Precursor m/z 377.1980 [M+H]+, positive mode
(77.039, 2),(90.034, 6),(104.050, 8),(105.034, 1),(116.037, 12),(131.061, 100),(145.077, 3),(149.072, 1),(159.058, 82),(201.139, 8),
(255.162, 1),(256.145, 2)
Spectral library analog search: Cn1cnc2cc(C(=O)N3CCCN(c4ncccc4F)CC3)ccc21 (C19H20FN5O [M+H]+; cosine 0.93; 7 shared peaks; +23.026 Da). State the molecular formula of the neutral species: C22H24N4O2. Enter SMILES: Cn1cnc2cc(C(=O)N3CCCCC3CNC(=O)c3ccccc3)ccc21. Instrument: Bruker timsTOF Pro 2. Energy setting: 60 eV. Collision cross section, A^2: 194.7.
